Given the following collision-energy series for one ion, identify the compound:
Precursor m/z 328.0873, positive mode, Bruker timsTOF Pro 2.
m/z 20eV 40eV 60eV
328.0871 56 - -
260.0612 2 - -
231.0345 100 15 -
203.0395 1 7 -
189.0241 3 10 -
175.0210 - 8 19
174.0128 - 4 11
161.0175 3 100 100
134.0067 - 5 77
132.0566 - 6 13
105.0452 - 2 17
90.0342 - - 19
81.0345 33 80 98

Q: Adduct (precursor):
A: [M+H]+
Q: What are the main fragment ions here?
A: 231.0345 C10H7N4OS+; 174.0128 C8H4N3S+; 90.0342 C6H4N+; 81.0345 C5H5O+
Q: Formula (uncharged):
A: C15H13N5O2S
Q: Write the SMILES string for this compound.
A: O=C(CSc1nnc2[nH]c3ccccc3n12)NCc1ccco1
